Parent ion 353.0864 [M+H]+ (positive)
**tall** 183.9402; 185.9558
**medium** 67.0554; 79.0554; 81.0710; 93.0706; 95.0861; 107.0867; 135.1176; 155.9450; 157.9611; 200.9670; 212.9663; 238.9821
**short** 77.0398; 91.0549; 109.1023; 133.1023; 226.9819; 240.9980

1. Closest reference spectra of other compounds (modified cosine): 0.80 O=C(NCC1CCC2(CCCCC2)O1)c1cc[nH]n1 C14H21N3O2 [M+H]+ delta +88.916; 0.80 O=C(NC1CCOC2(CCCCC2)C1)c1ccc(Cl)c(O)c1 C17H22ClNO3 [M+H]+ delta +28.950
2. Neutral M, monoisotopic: 352.0786
3. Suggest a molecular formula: C16H21BrN2O2
4. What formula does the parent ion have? C16H22BrN2O2+
5. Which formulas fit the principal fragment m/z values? 185.9558 C6H5BrNO+, 183.9402 C6H3BrNO+, 155.9450 C5H3BrN+, 135.1176 C10H15+, 93.0706 C7H9+
6. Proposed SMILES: O=C(NCC1CCC2(CCCCC2)O1)c1cncc(Br)c1
7. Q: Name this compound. 5-bromo-N-({1-oxaspiro[4.5]decan-2-yl}methyl)pyridine-3-carboxamide
8. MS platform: Bruker timsTOF Pro 2
9. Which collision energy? 40 eV
10. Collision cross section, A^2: 182.7
